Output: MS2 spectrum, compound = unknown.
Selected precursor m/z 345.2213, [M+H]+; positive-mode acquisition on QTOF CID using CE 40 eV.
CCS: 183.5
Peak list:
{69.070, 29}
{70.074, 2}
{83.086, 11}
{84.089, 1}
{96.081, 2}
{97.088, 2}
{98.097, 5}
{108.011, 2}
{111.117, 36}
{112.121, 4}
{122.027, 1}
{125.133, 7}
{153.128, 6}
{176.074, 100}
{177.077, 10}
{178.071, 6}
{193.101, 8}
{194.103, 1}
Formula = C17H32N2O3S
Smiles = CC1(C)CCCCC1CC(=O)NCC1CCN(S(C)(=O)=O)CC1
